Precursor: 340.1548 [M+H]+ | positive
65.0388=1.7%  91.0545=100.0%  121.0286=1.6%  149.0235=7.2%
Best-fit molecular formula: C20H21NO4. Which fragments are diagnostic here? 91.0545 = benzyl/tropylium. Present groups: carboxylic acid, amide, benzene ring, pyrrolidine. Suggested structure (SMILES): O=C(O)c1ccc(C(=O)N2CCC(COCc3ccccc3)C2)cc1. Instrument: Bruker timsTOF Pro 2. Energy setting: 40 eV. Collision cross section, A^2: 179.7.
